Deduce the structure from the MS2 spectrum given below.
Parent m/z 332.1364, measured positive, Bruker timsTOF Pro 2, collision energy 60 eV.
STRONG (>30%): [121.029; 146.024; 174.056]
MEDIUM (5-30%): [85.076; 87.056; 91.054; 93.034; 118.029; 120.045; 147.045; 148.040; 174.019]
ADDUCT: [M+H]+
NEUTRAL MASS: 331.1281
FORMULA: C15H17N5O4
SMILES: CC(=O)NCCNC(=O)c1cn(-c2ccc3c(c2)OCCO3)nn1
NAME: N-(2-{[1-(2,3-dihydro-1,4-benzodioxin-6-yl)-1H-1,2,3-triazol-4-yl]formamido}ethyl)acetamide
